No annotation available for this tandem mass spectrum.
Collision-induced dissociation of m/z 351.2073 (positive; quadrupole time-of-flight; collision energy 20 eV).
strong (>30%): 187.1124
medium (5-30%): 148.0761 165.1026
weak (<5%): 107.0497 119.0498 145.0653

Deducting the [M+H]+ adduct from the precursor gives 351.2073 - 1.0073 = 350.2000 Da.
The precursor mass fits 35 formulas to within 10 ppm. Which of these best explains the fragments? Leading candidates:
C16H32Cl2N4 -1.1 ppm, 100%
C22H26N2O2 +1.7 ppm, 100%
C17H27ClN6 +4.1 ppm, 100%
Coverage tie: C22H26N2O2 and C16H32Cl2N4. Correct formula C22H26N2O2, mass error +1.7 ppm, RDBE 11.
Going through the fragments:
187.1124 C13H15O+, loss of C9H12N2O
165.1026 C9H13N2O+, loss of C13H14O
148.0761 C9H10NO+, loss of C13H17NO
107.0497 C7H7O+, loss of C15H20N2O
Fragment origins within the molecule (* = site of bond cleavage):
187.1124 *C1CC2(CCCC2)Oc2ccccc21
165.1026 *NCCNC(=O)c1ccccc1
148.0761 *CCNC(=O)c1ccccc1
107.0497 *C(=O)c1ccccc1
Compound: O=C(NCCNC1CC2(CCCC2)Oc2ccccc21)c1ccccc1; Formula: C22H26N2O2
